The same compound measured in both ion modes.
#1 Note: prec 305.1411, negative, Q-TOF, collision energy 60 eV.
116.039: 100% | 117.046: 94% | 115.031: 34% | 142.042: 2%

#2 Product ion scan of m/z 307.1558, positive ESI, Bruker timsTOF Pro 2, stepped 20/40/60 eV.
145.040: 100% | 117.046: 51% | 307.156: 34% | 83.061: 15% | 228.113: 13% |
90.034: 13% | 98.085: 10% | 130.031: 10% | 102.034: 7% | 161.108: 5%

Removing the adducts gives 306.1484 from 305.1411 as [M-H]-; 306.1485 from 307.1558 as [M+H]+.
Formula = C18H18N4O
Fragments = from the [M+H]+ precursor, 145.040 C8H5N2O+; 130.031 C8H4NO+; 117.046 C7H5N2+; 102.034 C7H4N+; 90.034 C6H4N+
Smiles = O=C(Nc1ccccc1N1CCCC1)c1ccc2[nH]cnc2c1
